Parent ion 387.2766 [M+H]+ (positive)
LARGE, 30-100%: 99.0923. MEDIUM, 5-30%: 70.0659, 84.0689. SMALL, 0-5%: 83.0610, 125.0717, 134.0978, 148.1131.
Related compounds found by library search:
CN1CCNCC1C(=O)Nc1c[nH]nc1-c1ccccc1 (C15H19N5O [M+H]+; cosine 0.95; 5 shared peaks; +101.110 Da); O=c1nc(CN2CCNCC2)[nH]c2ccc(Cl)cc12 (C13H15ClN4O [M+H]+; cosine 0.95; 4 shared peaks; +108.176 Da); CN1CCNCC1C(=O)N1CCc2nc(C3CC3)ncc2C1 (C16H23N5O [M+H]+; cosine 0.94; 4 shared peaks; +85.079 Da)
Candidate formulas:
C21H39ClN2O2 (-1.8 ppm), C14H36ClFN8O (+2.2 ppm), C22H34N4O2 (+3.0 ppm), C22H42OS2 (+4.2 ppm), C21H38O6 (+6.4 ppm); 26 CHNOPSFCl formulas within 10 ppm
MolecularFormula:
C22H34N4O2
What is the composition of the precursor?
C22H35N4O2+
Fragment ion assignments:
125.0717 C6H9N2O+, 99.0923 C5H11N2+, 84.0689 C4H8N2+, 70.0659 C4H8N+
Identify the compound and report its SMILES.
Cc1cccc(NC(=O)CN2CCN(C(=O)NC3CCC(C)CC3)CC2)c1C
Which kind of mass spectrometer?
Bruker timsTOF Pro 2
Which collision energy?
60 eV
CCS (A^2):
208.6
